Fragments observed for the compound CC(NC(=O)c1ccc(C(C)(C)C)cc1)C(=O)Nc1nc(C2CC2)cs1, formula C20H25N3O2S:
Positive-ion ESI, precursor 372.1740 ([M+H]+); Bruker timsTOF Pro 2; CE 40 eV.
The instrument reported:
>30%: 141.049 / 161.097 | 5-30%: 113.018 | <5%: 82.065 / 99.027 / 146.073 / 167.064
CCS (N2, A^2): 203.0
